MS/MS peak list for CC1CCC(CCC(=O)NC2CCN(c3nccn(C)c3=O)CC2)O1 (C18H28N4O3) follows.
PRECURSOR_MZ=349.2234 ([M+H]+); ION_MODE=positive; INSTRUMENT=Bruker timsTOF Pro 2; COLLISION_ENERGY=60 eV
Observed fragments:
- 192.113; 12 C10H14N3O+
- 177.090; 4
- 164.083; 32 C8H10N3O+
- 150.068; 6 C7H8N3O+
- 138.067; 100 C6H8N3O+
- 126.066; 8 C5H8N3O+
- 125.059; 4 C7H9O2+
- 111.056; 34 C5H7N2O+
- 110.072; 4 C5H8N3+
- 109.040; 7 C5H5N2O+
- 95.086; 18 C7H11+
- 83.060; 11 C4H7N2+
- 81.070; 32 C6H9+
- 79.054; 14 C6H7+
- 67.054; 7 C5H7+
CCS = 186.9
